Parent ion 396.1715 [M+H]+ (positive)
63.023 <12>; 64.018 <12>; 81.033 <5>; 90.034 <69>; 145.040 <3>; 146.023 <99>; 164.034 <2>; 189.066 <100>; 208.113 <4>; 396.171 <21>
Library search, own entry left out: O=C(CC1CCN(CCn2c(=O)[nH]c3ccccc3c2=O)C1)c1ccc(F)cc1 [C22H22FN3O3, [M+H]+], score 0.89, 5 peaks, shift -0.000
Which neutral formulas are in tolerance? C12H20F3N9O3 (+0.3 ppm), C18H21N9S (+0.4 ppm), C22H22FN3O3 (-0.7 ppm); 49 CHNOPSFCl formulas within 5 ppm
What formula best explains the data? C22H22FN3O3
Ion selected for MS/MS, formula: C22H23FN3O3+
Assign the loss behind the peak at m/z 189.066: C12H14FNO
Exam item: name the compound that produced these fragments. Ketanserin
SMILES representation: O=C(c1ccc(F)cc1)C1CCN(CCn2c(=O)[nH]c3ccccc3c2=O)CC1
Instrument: Orbitrap ID-X, MSn scans merged into one pseudo-MS2
Energy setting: merged NCE 20/30/40/45/60
